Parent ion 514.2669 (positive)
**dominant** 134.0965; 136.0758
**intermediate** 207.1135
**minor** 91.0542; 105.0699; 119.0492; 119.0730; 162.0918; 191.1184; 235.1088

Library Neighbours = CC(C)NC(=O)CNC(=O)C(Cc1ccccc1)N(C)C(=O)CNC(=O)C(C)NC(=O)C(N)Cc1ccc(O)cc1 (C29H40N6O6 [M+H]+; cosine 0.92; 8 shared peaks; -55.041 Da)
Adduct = [M+H]+
Formula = C26H35N5O6
Precursor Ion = C26H36N5O6+
Fragments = 207.1135 C11H15N2O2+; 136.0758 C8H10NO+; 134.0965 C9H12N+
Rdbe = 12
Smiles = CC(NC(=O)C(N)Cc1ccc(O)cc1)C(=O)NCC(=O)N(C)C(Cc1ccccc1)C(=O)NCCO
Name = DAMGO
Instrument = Orbitrap ID-X
Collision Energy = NCE 60
